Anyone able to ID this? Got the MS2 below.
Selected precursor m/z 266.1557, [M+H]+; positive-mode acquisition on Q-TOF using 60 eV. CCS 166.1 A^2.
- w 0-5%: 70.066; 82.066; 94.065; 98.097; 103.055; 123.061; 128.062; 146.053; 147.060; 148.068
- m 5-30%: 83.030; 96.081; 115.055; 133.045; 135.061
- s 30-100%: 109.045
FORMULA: C15H20FNO2
SMILES: C(=O)(O)CCN1CCC(Cc2cccc(F)c2)CC1
